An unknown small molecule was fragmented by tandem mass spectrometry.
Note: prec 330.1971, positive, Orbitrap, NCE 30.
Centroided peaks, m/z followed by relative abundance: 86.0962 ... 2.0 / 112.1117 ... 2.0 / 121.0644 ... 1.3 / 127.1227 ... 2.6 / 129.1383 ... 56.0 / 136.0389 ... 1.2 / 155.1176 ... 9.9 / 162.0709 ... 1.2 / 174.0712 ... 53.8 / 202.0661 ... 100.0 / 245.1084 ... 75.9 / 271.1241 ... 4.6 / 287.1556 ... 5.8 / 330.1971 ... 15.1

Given [M+H]+, one obtains M = 330.1971 - 1.0073 = 329.1898 Da.
Searched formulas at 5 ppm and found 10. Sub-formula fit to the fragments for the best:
C19H24FN3O -1.6 ppm, 98%
C11H26ClF2N7 -2.4 ppm, 79%
C21H28ClN -3.7 ppm, 29%
C10H27N5O7 -3.7 ppm, 46%
C14H27N5O2S +3.9 ppm, 24%
For C19H24FN3O, m/z 155.1176 corresponds to C8H15N2O+; C11H26ClF2N7 offers no such fragment.
Formula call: C19H24FN3O | -1.6 ppm | RDBE 9
Sub-formulas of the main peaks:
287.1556 C17H20FN2O+, loss of C2H5N
271.1241 C16H16FN2O+, loss of C3H9N
245.1084 C14H14FN2O+, loss of C5H11N
202.0661 C12H9FNO+, loss of C7H16N2
174.0712 C11H9FN+, loss of C8H16N2O
155.1176 C8H15N2O+, loss of C11H10FN
129.1383 C7H17N2+, loss of C12H8FNO
Each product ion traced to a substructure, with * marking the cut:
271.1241 *CCN(CC*)C(=O)Cc1cccn1-c1ccc(F)cc1
202.0661 *C(=O)Cc1cccn1-c1ccc(F)cc1
174.0712 *Cc1cccn1-c1ccc(F)cc1
155.1176 *C(=O)N1CCN(CCC)CC1
Thus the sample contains 2-[1-(4-FLUOROPHENYL)-1H-PYRROL-2-YL]-1-(4-PROPYLPIPERAZIN-1-YL)ETHAN-1-ONE (C19H24FN3O), drawn as C(C(=O)N1CCN(CCC)CC1)c1cccn1-c1ccc(F)cc1.
